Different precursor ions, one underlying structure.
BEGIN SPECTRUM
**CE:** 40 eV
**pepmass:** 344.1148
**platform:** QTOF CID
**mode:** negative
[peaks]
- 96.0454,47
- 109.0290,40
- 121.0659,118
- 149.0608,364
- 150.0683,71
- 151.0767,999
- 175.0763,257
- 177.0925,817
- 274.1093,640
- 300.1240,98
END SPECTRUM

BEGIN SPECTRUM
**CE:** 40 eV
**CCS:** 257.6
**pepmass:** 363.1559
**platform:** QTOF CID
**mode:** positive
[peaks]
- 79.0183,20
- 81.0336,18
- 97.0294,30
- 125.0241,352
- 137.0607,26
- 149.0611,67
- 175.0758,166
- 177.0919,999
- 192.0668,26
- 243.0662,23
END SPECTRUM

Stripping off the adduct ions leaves 345.1221 from 344.1148 as [M-H]-, 345.1221 from 363.1559 as [M+NH4]+.
1. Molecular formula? C18H19NO6
2. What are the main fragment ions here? from the [M-H]- precursor, 274.1093 C15H16NO4-, 177.0925 C11H13O2-, 175.0763 C11H11O2-, 151.0767 C9H11O2-, 149.0608 C9H9O2-
3. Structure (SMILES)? O1CCOc2cc(C(C)(C)C(=O)NCc3ccc(C(=O)O)o3)ccc21
